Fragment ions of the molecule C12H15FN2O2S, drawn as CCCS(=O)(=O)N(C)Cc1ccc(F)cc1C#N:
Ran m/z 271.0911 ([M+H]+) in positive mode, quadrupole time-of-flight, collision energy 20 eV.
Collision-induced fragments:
m/z 134.0403 46 / 164.0744 3 / 165.0825 100 / 207.1301 9 / 271.0914 90.
